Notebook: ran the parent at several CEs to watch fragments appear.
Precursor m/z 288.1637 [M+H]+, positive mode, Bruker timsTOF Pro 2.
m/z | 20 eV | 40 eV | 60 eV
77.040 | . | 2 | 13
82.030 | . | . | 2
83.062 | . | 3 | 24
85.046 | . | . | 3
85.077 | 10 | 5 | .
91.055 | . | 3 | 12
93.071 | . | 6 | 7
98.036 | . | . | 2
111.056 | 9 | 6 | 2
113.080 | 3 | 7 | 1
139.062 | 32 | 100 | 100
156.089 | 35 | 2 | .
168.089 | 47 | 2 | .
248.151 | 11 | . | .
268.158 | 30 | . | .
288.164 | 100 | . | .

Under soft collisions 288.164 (C12H20F2N5O+) leads; under hard collisions 139.062 (C5H7N4O+) leads.
{"fragments": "268.158 C12H19FN5O+, 248.151 C12H18N5O+, 168.089 C6H10N5O+, 156.089 C5H10N5O+, 139.062 C5H7N4O+, 85.077 C4H9N2+, 83.062 C4H7N2+", "formula": "C12H19F2N5O", "smiles": "Cc1c(NC(=O)NCC2CCCCC2(F)F)nnn1C"}
